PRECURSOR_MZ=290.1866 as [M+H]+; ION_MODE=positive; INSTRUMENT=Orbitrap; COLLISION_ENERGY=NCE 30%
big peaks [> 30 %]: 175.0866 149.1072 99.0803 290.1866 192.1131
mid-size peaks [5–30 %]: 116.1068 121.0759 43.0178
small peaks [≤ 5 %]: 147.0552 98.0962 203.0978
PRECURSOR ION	C16H24N3O2+
FORMULA	C16H23N3O2
GROUPS	urea, pyridine
SMILES	C1(C)(NC(=O)Nc2ccc(C3CCC3)cn2)CCOC1C
